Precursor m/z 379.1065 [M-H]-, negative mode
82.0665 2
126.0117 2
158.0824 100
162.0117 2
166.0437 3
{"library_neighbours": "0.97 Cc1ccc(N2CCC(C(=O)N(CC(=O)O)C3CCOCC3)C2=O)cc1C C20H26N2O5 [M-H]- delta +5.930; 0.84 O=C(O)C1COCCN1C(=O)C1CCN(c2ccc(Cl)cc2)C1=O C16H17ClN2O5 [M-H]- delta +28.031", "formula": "C18H21ClN2O5", "smiles": "O=C(O)CN(C(=O)C1CCN(c2ccc(Cl)cc2)C1=O)C1CCOCC1", "name": "2-{1-[1-(4-chlorophenyl)-2-oxopyrrolidin-3-yl]-N-(oxan-4-yl)formamido}acetic acid", "instrument": "Bruker timsTOF Pro 2", "collision_energy": "60 eV", "ccs": "196.9"}
